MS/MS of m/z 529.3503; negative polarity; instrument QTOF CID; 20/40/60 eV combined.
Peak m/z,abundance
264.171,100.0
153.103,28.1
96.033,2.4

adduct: [2M-H]-
formula: C14H23N3O2
fragments: 264.171 C14H22N3O2-, 153.103 C8H13N2O-
smiles: CC(C)Cn1[nH]c(CC(=O)NC2CCCC2)cc1=O
